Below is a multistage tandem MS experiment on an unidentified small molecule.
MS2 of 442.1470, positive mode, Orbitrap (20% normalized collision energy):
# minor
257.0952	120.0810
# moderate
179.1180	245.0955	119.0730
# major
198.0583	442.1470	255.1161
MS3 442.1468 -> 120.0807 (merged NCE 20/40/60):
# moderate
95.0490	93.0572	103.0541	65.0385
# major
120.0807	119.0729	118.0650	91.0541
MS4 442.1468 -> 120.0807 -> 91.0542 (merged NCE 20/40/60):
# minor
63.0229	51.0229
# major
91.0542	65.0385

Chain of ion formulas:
C19H28N3O5S2+ -(C11H18N2O5S2)-> C8H10N+ -(CH3N)-> C7H7+
Adduct: [M+H]+
Formula: C19H27N3O5S2
Class: Sulfanilides
Smiles: CN(CCOc1ccc(NS(C)(=O)=O)cc1)CCc1ccc(NS(C)(=O)=O)cc1
Name: Dofetilide
